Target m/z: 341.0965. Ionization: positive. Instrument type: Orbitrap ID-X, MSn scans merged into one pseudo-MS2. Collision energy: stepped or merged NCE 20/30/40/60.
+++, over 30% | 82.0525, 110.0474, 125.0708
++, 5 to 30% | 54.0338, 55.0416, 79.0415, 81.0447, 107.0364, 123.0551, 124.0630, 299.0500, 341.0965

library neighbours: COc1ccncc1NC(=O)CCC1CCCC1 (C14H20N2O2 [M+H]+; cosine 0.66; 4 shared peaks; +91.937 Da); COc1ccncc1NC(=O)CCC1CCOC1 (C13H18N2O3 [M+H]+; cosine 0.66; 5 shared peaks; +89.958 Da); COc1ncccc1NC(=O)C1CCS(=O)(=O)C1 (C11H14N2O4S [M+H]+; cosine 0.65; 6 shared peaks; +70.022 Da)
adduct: [M+H]+
formula: C15H17FN2O4S
precursor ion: C15H18FN2O4S+
fragments: 299.0500 C12H12FN2O4S+, 125.0708 C6H9N2O+, 124.0630 C6H8N2O+, 123.0551 C6H7N2O+, 110.0474 C5H6N2O+, 107.0364 C6H5NO+, 82.0525 C4H6N2+, 79.0415 C5H5N+
smiles: COc1ncccc1NS(=O)(=O)c1cc(F)ccc1OC(C)C
